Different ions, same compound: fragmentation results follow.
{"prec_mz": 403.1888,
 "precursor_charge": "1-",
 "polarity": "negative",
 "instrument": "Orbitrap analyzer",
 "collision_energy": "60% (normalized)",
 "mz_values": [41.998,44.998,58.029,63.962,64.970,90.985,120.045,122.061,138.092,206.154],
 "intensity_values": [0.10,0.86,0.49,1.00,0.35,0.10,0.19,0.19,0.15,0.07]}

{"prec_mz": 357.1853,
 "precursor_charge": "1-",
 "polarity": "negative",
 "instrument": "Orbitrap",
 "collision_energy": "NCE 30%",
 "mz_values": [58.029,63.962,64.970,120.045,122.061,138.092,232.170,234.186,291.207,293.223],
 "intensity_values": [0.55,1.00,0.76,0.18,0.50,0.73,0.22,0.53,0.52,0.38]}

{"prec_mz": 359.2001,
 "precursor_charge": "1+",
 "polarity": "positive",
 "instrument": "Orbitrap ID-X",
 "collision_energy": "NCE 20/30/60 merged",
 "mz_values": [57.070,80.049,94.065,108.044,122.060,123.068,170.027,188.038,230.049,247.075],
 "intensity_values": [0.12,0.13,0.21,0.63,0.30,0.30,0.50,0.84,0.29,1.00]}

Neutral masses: 358.1906 from 403.1888 as [M+HCOO]-; 358.1926 from 357.1853 as [M-H]-; 358.1928 from 359.2001 as [M+H]+.
FORMULA: C17H30N2O4S
FRAGMENTS: from the [M+H]+ precursor, 247.075 C9H15N2O4S+; 188.038 C7H10NO3S+; 170.027 C7H8NO2S+; 122.060 C7H8NO+; 108.044 C6H6NO+
SMILES: CC(C)(C)CC(C)(C)NC(=O)C1CCS(=O)(=O)C12CN(C(C)=O)C2
NAME: 2-acetyl-5,5-dioxo-N-(2,4,4-trimethylpentan-2-yl)-5lambda6-thia-2-azaspiro[3.4]octane-8-carboxamide
